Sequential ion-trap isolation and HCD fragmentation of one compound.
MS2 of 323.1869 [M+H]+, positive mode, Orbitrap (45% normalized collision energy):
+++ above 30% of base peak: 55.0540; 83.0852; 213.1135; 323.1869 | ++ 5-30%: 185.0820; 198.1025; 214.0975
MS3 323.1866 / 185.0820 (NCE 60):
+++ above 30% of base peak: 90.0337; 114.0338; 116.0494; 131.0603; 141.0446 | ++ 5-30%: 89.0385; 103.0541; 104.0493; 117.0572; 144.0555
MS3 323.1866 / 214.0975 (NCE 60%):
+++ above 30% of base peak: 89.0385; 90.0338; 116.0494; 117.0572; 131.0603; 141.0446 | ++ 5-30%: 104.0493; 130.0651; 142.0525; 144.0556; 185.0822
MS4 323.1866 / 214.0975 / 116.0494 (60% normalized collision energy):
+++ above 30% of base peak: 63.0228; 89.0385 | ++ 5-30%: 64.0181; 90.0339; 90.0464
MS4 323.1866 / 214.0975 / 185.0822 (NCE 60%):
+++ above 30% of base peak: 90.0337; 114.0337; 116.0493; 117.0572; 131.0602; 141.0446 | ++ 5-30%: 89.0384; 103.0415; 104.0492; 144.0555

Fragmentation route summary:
C19H23N4O+, minus C9H14O gives C10H9N4+
{"formula": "C19H22N4O", "smiles": "c1cc(-c2cccc(-c3noc(C4CCCCC4)n3)c2)n(CC)n1", "name": "5-cyclohexyl-3-[3-(1-ethyl-1H-pyrazol-5-yl)phenyl]-1,2,4-oxadiazole"}
